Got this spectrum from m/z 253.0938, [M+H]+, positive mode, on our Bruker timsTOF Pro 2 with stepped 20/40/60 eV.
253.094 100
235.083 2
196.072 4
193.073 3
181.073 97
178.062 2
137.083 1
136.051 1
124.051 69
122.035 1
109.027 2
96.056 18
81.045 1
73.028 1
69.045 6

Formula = C10H12N4O4
Precursor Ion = C10H13N4O4+
Fragments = 181.073 C7H9N4O2+
Smiles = Cn1c(=O)c2c(ncn2CCC(=O)O)n(C)c1=O
